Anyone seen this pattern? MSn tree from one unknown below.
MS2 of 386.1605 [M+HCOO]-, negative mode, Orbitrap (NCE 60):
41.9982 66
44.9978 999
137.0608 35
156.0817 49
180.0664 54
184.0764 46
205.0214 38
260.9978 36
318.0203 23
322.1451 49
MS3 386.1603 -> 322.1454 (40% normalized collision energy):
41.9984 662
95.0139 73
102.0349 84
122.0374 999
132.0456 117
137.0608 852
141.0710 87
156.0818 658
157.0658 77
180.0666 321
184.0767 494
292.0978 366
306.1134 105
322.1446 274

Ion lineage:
C21H24NO6- -(CH4O3)-> C20H20NO3-
What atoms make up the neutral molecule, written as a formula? C20H23NO4
Canonical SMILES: COc1cc(OC)cc(C(=O)NCC2(O)CCc3ccccc3C2)c1
